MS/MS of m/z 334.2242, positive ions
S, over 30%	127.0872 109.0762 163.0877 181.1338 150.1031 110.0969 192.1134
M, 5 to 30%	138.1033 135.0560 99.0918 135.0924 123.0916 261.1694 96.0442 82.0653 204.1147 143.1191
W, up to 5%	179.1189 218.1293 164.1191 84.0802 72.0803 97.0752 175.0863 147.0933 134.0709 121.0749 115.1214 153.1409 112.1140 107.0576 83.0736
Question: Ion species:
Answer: [M+H]+
Question: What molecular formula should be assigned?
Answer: C17H27N5O2
Question: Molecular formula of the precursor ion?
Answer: C17H28N5O2+
Question: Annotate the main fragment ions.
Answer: 163.0877 C9H11N2O+; 127.0872 C6H11N2O+; 109.0762 C6H9N2+
Question: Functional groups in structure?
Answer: amide; lactam; secondary amine; pyrrolidine; pyrazole
Question: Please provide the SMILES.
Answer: N1(C(=O)C2CNCC2c2cnn(C)c2C)CCCN(CC)C(=O)C1
Question: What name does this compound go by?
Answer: 4-[(3R,4S)-4-(1,5-dimethyl-1H-pyrazol-4-yl)pyrrolidine-3-carbonyl]-1-ethyl-1,4-diazepan-2-one
Question: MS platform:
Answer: Bruker timsTOF Pro 2
Question: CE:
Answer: 40 eV
Question: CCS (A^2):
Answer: 183.2
